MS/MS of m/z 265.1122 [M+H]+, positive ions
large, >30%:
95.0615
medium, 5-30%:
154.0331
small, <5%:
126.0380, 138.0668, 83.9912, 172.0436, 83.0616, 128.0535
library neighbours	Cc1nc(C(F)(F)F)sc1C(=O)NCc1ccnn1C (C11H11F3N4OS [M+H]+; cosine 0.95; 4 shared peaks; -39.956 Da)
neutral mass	264.1045
formula	C12H16N4OS
fragments	154.0331 C7H8NOS+; 126.0380 C6H8NS+; 95.0615 C5H7N2+
rdbe	7
smiles	CC(C)c1nc(C(=O)NCc2cnn(C)c2)cs1
name	N-[(1-methyl-1H-pyrazol-4-yl)methyl]-2-(propan-2-yl)-1,3-thiazole-4-carboxamide
instrument	Bruker timsTOF Pro 2
collision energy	40 eV
ccs	170.7
